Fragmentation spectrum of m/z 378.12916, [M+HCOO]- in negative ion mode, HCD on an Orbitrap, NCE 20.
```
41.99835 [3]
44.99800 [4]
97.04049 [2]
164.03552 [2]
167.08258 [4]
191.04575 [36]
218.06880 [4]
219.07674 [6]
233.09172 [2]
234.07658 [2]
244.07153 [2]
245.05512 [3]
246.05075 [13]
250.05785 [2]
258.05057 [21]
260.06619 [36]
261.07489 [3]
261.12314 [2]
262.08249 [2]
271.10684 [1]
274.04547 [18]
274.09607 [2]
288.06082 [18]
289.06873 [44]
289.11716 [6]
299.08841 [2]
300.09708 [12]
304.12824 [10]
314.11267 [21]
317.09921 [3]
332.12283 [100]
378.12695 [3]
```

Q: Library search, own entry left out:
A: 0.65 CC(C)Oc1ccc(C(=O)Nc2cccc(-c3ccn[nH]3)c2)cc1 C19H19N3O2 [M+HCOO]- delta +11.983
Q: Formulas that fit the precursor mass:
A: C15H22F2NO3P (+1.3 ppm), C12H23F3NO4P (-2.2 ppm), C12H15N9O3 (+3.5 ppm), C16H19N3O5 (-4.5 ppm); 25 CHNOPSFCl formulas within 5 ppm
Q: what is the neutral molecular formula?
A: C16H19N3O5
Q: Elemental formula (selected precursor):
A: C17H20N3O7-
Q: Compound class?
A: Diazines / Pyrimidines and pyrimidine derivatives
Q: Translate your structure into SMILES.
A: COC1=Cc2c(nc3n(c2=O)C(C)C(=O)NC3(O)C(C)C)OC=C1
